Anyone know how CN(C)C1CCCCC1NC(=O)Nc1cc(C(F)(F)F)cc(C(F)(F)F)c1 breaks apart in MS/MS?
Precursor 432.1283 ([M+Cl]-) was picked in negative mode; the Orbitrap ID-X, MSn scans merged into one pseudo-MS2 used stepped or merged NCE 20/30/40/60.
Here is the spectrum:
peak_mz,int %,Annotation
432.1283,4.2,
396.1513,22.0,C17H20F6N3O-
228.0252,100.0,C8H4F6N-
201.0143,4.6,
188.0128,4.5,C8H2F4N-
168.0066,8.7,C8HF3N-
161.0020,2.3,
140.9958,2.3,
